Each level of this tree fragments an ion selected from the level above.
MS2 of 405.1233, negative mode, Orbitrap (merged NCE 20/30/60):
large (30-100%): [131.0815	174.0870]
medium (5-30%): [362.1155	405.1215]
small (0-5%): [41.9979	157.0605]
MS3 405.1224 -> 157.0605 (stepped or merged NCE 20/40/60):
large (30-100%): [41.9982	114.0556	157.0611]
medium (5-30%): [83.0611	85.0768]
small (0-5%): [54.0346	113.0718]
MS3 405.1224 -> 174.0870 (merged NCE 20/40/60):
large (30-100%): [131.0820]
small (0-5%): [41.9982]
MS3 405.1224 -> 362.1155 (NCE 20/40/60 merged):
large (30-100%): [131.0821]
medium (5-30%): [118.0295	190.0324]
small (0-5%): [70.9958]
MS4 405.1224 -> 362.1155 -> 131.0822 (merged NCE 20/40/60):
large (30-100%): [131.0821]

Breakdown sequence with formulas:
C18H21N4O5S- -(CHNO)-> C17H20N3O4S- -(C12H9NO2S)-> C5H11N2O2-
ADDUCT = [M-H]-
FORMULA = C18H22N4O5S
SMILES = N(CCCC(NC(=O)Cc1csc(-c2ccccc2OC)n1)C(=O)O)C(N)=O
